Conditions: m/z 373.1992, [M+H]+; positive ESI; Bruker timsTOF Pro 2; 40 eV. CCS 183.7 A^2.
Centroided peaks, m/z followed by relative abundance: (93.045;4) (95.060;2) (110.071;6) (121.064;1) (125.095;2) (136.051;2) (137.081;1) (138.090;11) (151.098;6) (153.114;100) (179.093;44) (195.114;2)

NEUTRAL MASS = 372.1910
FORMULA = C18H24N6O3
SMILES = COc1ccc(C2OCCC2NC(=O)Nc2cc(C)nnc2N(C)C)cn1
